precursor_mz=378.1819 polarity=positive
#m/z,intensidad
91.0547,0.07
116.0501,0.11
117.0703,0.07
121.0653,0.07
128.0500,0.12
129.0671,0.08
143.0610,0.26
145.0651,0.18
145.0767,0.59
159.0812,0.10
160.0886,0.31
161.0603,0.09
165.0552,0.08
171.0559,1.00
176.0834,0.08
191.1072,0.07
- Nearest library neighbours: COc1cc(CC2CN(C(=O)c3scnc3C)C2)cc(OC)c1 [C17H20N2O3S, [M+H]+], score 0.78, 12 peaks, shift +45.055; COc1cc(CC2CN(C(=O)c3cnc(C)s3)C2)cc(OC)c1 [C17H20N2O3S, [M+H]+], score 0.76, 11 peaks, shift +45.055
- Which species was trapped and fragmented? [M+H]+
- Exact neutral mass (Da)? 377.1739
- Candidate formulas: C22H23N3O3 (+1.8 ppm), C20H20FN7 (-4.8 ppm), C22H23F4N (-5.4 ppm), C18H29ClFNO4 (-6.1 ppm), C12H27N9OS2 (-8.9 ppm); 73 CHNOPSFCl formulas within 10 ppm
- Molecular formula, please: C22H23N3O3
- Which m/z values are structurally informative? 91.0547 = benzyl/tropylium
- Annotated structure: COc1ccc(C2CCCN2C(=O)Nc2cccc3cccnc23)cc1OC
- State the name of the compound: 2-(3,4-dimethoxyphenyl)-N-(quinolin-8-yl)pyrrolidine-1-carboxamide
- Which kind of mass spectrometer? Bruker timsTOF Pro 2
- Collision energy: 60 eV
- CCS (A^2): 189.6
